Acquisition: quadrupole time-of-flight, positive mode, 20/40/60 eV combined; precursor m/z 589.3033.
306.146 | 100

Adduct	[2M+Na]+
Formula	C18H21NO2
